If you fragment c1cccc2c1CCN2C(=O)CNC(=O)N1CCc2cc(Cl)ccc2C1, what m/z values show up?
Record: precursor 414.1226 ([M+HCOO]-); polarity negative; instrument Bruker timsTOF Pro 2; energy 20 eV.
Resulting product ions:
201.0664 | 7 "C11H9N2O2-"; 249.0439 | 100 "C12H10ClN2O2-"; 368.1176 | 86 "C20H19ClN3O2-"
